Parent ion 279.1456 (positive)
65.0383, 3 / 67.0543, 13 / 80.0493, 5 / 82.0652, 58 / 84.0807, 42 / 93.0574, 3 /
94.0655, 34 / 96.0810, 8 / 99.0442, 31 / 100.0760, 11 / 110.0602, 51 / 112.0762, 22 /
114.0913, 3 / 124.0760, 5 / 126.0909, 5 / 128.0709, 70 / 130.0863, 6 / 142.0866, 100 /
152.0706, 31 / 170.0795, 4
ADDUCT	[M+H]+
FORMULA	C13H18N4O3
FRAGMENTS	142.0866 C7H12NO2+, 128.0709 C6H10NO2+, 82.0652 C5H8N+
NAME	1-[2-(4-cyclopropyl-1H-1,2,3-triazol-1-yl)acetyl]piperidine-3-carboxylic acid
SMILES	O=C(O)C1CCCN(C(=O)Cn2cc(C3CC3)nn2)C1
INSTRUMENT	Bruker timsTOF Pro 2
COLLISION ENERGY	40 eV
CCS	165.5
